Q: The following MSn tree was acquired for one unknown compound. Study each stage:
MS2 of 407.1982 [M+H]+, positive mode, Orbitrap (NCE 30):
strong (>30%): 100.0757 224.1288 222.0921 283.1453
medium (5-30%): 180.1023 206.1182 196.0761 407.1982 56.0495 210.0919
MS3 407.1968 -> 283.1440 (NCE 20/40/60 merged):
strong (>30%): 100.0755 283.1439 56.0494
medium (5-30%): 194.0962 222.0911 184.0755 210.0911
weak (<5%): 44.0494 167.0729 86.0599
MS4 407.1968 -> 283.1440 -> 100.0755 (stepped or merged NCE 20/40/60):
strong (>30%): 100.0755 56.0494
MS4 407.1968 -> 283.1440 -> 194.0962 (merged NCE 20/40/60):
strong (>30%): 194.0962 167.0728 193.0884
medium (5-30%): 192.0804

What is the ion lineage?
C24H27N2O4+ -(C7H8O2)-> C17H19N2O2+ -(C12H9NO)-> C5H10NO+
C24H27N2O4+ -(C7H8O2)-> C17H19N2O2+ -(C3H7NO2)-> C14H12N+
Question: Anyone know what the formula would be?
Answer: C24H26N2O4
Question: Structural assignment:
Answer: COc1ccccc1OCCNCC(O)COc1cccc2[nH]c3ccccc3c12
Question: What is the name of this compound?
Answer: carvedilol
